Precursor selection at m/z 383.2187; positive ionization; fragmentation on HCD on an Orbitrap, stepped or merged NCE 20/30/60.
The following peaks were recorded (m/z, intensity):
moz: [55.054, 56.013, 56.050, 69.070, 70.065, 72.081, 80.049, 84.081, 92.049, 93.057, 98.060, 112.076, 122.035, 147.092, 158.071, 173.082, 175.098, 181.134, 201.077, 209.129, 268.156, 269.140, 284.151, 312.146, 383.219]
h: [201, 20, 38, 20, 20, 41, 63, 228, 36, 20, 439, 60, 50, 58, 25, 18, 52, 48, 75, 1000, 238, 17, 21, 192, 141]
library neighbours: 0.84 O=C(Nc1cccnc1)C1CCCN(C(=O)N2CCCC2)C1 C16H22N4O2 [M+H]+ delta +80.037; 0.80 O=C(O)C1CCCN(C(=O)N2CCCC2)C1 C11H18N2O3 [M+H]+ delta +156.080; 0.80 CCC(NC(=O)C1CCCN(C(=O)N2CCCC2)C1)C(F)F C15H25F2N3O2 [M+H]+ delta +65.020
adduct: [M+H]+
formula: C20H26N6O2
rdbe: 11
smiles: O=C(Nc1cnn(Cc2ccncc2)c1)C1CCCN(C(=O)N2CCCC2)C1
